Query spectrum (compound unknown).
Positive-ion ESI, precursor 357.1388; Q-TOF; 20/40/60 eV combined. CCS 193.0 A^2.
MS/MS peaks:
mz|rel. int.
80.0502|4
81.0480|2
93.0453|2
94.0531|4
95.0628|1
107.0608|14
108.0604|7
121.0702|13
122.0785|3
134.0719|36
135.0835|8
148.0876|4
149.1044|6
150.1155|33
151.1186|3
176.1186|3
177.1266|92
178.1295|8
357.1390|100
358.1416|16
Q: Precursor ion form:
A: [M+H]+
Q: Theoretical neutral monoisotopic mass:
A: 356.1307
Q: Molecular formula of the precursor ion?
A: C18H21N4O2S+
Q: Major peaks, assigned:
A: 150.1155 C9H14N2+; 134.0719 C7H8N3+; 107.0608 C6H7N2+
Q: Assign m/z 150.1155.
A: C9H14N2+
Q: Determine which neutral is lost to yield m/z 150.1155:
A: C9H7N2O2S
Q: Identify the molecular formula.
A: C18H20N4O2S
Q: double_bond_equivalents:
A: 11
Q: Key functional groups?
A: aniline nitrogen, nitrile, sulfonamide, benzene ring, pyridine, piperidine
Q: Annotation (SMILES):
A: C1CCCN(c2ccc(NS(=O)(=O)c3ccc(C#N)cc3C)cn2)C1
